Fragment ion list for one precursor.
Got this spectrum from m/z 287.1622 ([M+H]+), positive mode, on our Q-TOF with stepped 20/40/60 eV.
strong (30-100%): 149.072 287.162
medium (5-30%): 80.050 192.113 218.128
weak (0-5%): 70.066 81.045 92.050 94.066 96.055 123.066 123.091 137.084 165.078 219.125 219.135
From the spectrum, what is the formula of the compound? C14H18N6O. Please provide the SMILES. CC1c2nncn2CCN1C(=O)c1cc(C2CC2)nn1C.
